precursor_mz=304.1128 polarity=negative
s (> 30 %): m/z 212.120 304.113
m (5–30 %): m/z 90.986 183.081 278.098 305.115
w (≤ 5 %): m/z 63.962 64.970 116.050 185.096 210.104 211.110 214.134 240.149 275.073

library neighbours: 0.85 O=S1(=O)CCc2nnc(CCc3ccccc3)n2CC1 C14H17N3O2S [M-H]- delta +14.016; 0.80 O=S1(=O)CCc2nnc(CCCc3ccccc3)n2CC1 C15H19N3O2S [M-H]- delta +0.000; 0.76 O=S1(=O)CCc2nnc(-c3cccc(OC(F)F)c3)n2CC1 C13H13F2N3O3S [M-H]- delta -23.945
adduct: [M-H]-
candidate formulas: C15H19N3O2S (+0.9 ppm), C23H15N (-1.2 ppm), C14H24ClNO2S (-5.1 ppm), C17H17F2NO2 (-8.7 ppm); 39 CHNOPSFCl formulas within 10 ppm
formula: C15H19N3O2S
smiles: c1cccc(C(CC)c2nnc3n2CCS(=O)(=O)CC3)c1
instrument: Bruker timsTOF Pro 2
collision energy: 20/40/60 eV combined
ccs: 170.8
